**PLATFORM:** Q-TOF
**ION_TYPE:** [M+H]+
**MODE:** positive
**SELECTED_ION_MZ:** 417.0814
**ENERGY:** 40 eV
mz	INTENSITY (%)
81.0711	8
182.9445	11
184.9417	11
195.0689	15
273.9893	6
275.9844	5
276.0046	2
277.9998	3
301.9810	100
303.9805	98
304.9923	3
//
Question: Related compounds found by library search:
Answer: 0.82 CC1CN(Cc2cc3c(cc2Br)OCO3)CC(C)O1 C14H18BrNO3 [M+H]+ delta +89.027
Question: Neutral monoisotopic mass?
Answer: 416.0736
Question: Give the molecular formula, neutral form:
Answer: C20H21BrN2O3
Question: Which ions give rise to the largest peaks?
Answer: 301.9810 C14H9BrNO2+, 195.0689 C13H9NO+, 182.9445 C7H4BrO+
Question: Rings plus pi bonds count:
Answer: 11
Question: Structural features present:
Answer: amide, alcohol, benzene ring, aryl bromide
Question: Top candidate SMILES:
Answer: O=C(Nc1cccc(C(=O)NC2CCC(O)CC2)c1)c1cccc(Br)c1
